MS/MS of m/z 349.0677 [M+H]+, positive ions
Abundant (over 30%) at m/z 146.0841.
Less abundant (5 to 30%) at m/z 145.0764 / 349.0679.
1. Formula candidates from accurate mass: C16H16N2O3S2 (+0.5 ppm), C12H12F3N4O3P (+1.5 ppm), C11H8F4N6O3 (+2.9 ppm), C13H18Cl2N4OS (+7.4 ppm); 124 CHNOPSFCl formulas within 10 ppm
2. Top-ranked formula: C16H16N2O3S2
3. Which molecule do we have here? 2-[(2-methanesulfonylbenzenesulfinyl)methyl]-8-methylimidazo[1,2-a]pyridine
4. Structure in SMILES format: Cc1cccn2cc(CS(=O)c3ccccc3S(C)(=O)=O)nc12
5. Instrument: Bruker timsTOF Pro 2
6. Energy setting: 20 eV
7. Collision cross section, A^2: 174.7
